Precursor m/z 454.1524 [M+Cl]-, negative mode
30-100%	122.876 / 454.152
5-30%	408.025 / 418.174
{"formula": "C22H24F3N3O2", "fragments": "418.174 C22H23F3N3O2-", "rdbe": "11", "smiles": "CNC(=O)N1CCCC(c2cccc(C(=O)NCc3ccc(C(F)(F)F)cc3)c2)C1", "name": "N-METHYL-3-[3-({[4-(TRIFLUOROMETHYL)PHENYL]METHYL}CARBAMOYL)PHENYL]PIPERIDINE-1-CARBOXAMIDE", "instrument": "Orbitrap ID-X, MSn scans merged into one pseudo-MS2", "collision_energy": "NCE 20/30/40/60 merged"}
